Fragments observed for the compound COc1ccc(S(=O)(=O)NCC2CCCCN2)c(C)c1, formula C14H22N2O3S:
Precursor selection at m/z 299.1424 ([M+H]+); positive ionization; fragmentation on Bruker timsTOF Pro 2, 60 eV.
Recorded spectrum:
# peak_mz	Relative %
77.039	47
78.047	45
79.054	5
81.070	4
84.081	35
91.055	100
98.097	6
105.034	8
106.042	19
109.066	8
121.066	55
137.060	11
Collision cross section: 170.5
